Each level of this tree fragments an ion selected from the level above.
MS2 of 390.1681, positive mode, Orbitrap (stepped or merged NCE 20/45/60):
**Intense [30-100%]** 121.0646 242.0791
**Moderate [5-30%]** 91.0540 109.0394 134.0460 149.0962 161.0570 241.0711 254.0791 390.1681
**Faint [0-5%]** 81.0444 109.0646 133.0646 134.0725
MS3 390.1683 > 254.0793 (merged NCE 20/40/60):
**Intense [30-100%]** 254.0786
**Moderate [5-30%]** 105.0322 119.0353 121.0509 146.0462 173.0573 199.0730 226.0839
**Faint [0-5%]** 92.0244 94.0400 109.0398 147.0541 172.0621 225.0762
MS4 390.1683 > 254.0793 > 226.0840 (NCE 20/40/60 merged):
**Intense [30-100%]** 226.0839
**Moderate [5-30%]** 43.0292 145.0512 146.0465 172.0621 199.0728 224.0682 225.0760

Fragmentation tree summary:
C20H20N7O2+ -(C9H12O)-> C11H8N7O+ -(CO)-> C10H8N7+
1. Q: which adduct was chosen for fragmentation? [M+H]+
2. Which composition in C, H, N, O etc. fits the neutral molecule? C20H19N7O2
3. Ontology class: Organoheterocyclic compounds / Triazolopyrimidines
4. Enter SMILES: COc1ccc(CCCn2ncc3c2nc(N)n2nc(-c4ccco4)nc32)cc1
